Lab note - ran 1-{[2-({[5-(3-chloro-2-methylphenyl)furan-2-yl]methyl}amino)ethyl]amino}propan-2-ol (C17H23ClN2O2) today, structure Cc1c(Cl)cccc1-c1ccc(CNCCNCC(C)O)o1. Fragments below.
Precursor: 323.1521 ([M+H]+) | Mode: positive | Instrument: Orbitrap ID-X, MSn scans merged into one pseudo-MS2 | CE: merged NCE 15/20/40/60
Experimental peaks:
[51.023 43],[79.018 39],[89.039 21],[115.054 224],[125.015 137]
[139.054 30],[141.070 375],[142.078 355],[153.010 46],[162.023 71]
[168.057 25],[205.041 999],[323.152 21]
